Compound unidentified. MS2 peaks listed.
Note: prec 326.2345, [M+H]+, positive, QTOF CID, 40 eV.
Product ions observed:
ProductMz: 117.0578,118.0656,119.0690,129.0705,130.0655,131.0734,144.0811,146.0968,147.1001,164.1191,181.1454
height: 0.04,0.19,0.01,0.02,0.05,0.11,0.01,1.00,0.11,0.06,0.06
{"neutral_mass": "325.2266", "precursor_ion": "C19H28N5+", "fragments": "146.0968 C10H12N+, 131.0734 C9H9N+, 118.0656 C8H8N+", "formula": "C19H27N5", "rdbe": "9", "groups": "secondary amine, aniline nitrogen, benzene ring", "smiles": "CC(C)c1nnc2n1CC(NC1CCCNc3ccccc31)CC2"}
